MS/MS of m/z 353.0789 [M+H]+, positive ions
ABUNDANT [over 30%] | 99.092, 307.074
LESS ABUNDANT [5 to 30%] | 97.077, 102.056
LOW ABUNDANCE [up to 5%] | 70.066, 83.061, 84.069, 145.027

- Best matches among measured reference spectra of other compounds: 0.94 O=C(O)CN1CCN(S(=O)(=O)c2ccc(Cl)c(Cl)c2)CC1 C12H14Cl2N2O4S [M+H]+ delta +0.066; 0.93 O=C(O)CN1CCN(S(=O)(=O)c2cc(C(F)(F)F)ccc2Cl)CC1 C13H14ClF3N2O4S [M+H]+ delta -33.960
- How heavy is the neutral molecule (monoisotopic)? 352.0705
- Formulas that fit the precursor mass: C13H15F3N2O4S (+3.3 ppm), C9H18ClFN2O9 (+8.9 ppm), C11H15ClF2N6OS (+9.0 ppm); 135 CHNOPSFCl formulas within 10 ppm
- what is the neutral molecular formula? C13H15F3N2O4S
- What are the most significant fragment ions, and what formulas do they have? 307.074 C12H14F3N2O2S+; 102.056 C4H8NO2+; 99.092 C5H11N2+; 97.077 C5H9N2+; 83.061 C4H7N2+
- Output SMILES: c1ccc(S(=O)(=O)N2CCN(CC(=O)O)CC2)cc1C(F)(F)F
- Name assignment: 2-{4-[3-(trifluoromethyl)benzenesulfonyl]piperazin-1-yl}acetic acid
- MS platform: Bruker timsTOF Pro 2
- CE: 40 eV
- Collision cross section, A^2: 177.8
